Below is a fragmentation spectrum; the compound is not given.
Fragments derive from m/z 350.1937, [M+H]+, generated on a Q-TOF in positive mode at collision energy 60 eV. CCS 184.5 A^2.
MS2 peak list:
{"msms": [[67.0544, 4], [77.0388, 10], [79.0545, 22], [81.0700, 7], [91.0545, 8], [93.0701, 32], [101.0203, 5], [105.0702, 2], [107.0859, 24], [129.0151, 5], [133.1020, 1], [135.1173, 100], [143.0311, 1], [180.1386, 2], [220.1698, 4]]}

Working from [M+H]+: M = 350.1937 - 1.0073 = 349.1864 Da.
Formula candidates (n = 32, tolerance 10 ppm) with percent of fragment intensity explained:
C17H26F3NO3 -0.2 ppm, 100%
C15H23N7O3 +0.5 ppm, 100%
C12H24FN7O4 -2.7 ppm, 100%
C20H25F2NO2 +3.1 ppm, 100%
The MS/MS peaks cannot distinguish C20H25F2NO2 from C15H23N7O3. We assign C20H25F2NO2 (+3.1 ppm error, RDBE 8).
Formulas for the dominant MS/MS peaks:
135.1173 C10H15+, loss of C10H11F2NO2
107.0859 C8H11+, loss of C12H15F2NO2
93.0701 C7H9+, loss of C13H17F2NO2
79.0545 C6H7+, loss of C14H19F2NO2
77.0388 C6H5+, loss of C14H21F2NO2; phenyl
Q: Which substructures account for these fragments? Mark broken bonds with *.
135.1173 *C12CC3CC(CC(C3)C1)C2
It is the C20H25F2NO2 compound drawn as CC(COc1ccc(F)cc1F)NC(=O)C12CC3CC(CC(C3)C1)C2.
